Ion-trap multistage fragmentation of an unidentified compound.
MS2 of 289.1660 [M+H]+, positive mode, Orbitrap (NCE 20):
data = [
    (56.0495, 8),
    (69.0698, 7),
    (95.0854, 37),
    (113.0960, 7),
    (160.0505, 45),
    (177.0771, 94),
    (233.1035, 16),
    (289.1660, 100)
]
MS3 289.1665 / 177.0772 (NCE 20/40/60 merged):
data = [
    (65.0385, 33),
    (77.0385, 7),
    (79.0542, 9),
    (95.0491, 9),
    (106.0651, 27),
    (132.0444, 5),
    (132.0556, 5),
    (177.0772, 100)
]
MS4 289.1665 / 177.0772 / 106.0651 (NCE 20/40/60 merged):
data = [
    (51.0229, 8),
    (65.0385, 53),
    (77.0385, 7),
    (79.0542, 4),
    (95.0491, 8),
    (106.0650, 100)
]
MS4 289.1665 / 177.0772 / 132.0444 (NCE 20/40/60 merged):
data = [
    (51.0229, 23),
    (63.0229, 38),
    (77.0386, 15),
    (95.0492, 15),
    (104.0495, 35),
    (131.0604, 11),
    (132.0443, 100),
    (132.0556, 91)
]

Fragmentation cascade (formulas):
C15H21N4O2+, minus C7H12O gives C8H9N4O+, minus CHN3O gives C7H8N+
C15H21N4O2+, minus C7H12O gives C8H9N4O+, minus H3N3 gives C8H6NO+
FORMULA	C15H20N4O2
SMILES	C1(NC(=O)c2ccc3c(c2)nnn3C)CCOC(C)(C)C1
